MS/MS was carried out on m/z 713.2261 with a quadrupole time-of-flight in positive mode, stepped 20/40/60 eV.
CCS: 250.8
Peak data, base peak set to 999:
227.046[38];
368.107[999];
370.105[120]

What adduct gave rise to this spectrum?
[2M+Na]+
Give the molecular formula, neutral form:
C14H23N3O3S2
Fragmentation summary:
368.107 C14H23N3NaO3S2+; 227.046 C7H12N2NaO3S+
Degrees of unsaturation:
5
Report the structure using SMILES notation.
Cc1ccc(CN(C)C(=O)NC2CCN(S(C)(=O)=O)CC2)s1
Which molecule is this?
1-(1-methanesulfonylpiperidin-4-yl)-3-methyl-3-[(5-methylthiophen-2-yl)methyl]urea
